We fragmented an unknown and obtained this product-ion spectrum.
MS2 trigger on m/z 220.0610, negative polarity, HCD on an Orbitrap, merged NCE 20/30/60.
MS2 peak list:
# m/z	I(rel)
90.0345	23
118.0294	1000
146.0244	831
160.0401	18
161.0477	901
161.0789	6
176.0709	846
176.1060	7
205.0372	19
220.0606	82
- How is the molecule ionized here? [M-H]-
- Exact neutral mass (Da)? 221.0688
- Molecular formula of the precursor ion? C11H10NO4-
- Annotated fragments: 176.0709 C10H10NO2-, 161.0477 C9H7NO2-, 146.0244 C8H4NO2-
- What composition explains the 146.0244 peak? C8H4NO2-
- Neutral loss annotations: CO2 (carbon dioxide) to 176.0709; C3H6O2 (C3H6O2 (methyl acetate or propionic acid)) to 146.0244
- Predicted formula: C11H11NO4
- Anyone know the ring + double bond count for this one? 7
- Which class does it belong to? Organoheterocyclic compounds > Indoles and derivatives
- Identify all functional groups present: carboxylic acid, methoxy, benzene ring, indole
- 2D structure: COc1cc2cc(C(=O)O)[nH]c2cc1OC
